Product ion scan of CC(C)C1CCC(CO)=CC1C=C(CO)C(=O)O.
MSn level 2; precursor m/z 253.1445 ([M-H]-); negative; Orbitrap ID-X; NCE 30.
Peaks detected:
high: 173.133 [C13H17-]
mid: 151.113 [C10H15O-],253.143 [C14H21O4-]
low: 121.066 [C8H9O-],191.144 [C13H19O-],223.133 [C13H19O3-]
